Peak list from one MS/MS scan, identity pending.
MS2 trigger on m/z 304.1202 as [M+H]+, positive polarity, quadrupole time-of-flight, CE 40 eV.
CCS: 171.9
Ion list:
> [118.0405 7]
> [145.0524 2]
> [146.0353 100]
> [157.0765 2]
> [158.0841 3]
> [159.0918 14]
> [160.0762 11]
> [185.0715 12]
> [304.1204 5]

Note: [M+H]+ assumed; M = 304.1202 - 1.0073 = 303.1129 Da.
A 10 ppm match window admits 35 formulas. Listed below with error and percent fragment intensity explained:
C14H14FN5O2 -0.8 ppm, 100%
C9H15ClFN9 +2.1 ppm, 100%
C17H13N5O +3.0 ppm, 100%
Fragment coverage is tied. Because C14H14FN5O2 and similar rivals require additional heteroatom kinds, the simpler C17H13N5O is chosen (+3.0 ppm; RDBE 14).
Candidate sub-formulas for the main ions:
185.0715 C11H9N2O+, loss of C6H5N3
159.0918 C10H11N2+, loss of C7H3N3O
146.0353 C7H4N3O+, loss of C10H10N2
118.0405 C6H4N3+, loss of C11H10N2O
Observed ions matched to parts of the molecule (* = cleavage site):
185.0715 *C(=O)Nc1ccc(C)c2ncccc12
159.0918 *Nc1ccc(C)c2ncccc12
146.0353 *C(=O)c1cnn2cccnc12
118.0405 *c1cnn2cccnc12
Annotation: Cc1ccc(NC(=O)c2cnn3cccnc23)c2cccnc12, C17H13N5O
